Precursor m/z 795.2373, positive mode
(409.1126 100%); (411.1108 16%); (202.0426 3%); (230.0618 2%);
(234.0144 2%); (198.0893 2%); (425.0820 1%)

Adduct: [2M+Na]+
Formula: C19H22N4OS2
Fragments: 409.1126 C19H22N4NaOS2+
Smiles: CCc1ccc(NC(=O)C(C)Sc2nncn2CCc2cccs2)cc1
Instrument: Bruker timsTOF Pro 2
Collision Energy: 20/40/60 eV combined
Ccs: 277.2
